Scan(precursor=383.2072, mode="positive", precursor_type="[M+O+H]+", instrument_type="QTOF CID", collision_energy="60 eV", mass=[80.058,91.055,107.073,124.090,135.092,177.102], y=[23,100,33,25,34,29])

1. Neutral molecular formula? C21H26N4O2
2. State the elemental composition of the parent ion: C21H27N4O3+
3. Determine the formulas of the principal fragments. 177.102 C10H13N2O+; 135.092 C8H11N2+; 107.073 C7H9N+; 91.055 C7H7+
4. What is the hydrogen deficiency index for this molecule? 11
5. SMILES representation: CC(=O)Nc1ccc(NC(=O)C2CN(Cc3ccccc3)CC2N)cc1C
